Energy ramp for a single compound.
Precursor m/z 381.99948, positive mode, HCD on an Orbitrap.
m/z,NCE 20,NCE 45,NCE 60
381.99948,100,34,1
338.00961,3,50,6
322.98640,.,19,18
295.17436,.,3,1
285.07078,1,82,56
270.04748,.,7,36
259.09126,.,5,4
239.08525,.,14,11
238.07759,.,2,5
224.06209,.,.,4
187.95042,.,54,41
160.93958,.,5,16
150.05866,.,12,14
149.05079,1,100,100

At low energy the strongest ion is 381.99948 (C15H11BrF2N3O2+), but at high energy 149.05079 (C8H6FN2+) outgrows it.
adduct	[M+H]+
formula	C15H10BrF2N3O2
smiles	Brc1ccc(Nc2c(C(=O)O)cc3c(ncn3C)c2F)c(F)c1
